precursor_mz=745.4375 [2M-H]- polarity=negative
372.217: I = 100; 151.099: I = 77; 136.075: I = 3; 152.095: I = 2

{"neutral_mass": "373.2226", "formula": "C18H27N7O2", "groups": "urea; pyrazole", "smiles": "Cc1cc(NC(=O)NC2CCOC2c2cnn(C(C)C)c2)c(N(C)C)nn1", "instrument": "Bruker timsTOF Pro 2", "collision_energy": "20/40/60 eV combined", "ccs": "268.2"}
